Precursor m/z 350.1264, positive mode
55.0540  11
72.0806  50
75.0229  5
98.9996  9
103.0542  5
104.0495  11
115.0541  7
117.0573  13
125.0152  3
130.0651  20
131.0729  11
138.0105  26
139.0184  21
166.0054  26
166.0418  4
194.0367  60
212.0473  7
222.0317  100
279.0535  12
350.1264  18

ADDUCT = [M+H]+
CANDIDATE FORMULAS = C12H25F2NO4S2 (-0.5 ppm), C17H20ClN3O3 (-0.6 ppm), C10H19F4N5O2S (-1.2 ppm), C12H17F2N5O5 (-1.9 ppm), C13H18F3N5OS (+2.0 ppm); 34 CHNOPSFCl formulas within 5 ppm
FORMULA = C17H20ClN3O3
GROUPS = amide, lactam, benzene ring, piperazine, aryl chloride
NAME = 4-[2-chloro-5-(2-oxopyrrolidin-1-yl)benzoyl]-5,5-dimethylpiperazin-2-one
SMILES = CC1(C)CNC(=O)CN1C(=O)c1cc(N2CCCC2=O)ccc1Cl
INSTRUMENT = Orbitrap ID-X, MSn scans merged into one pseudo-MS2
COLLISION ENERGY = NCE 20/30/40/60 merged
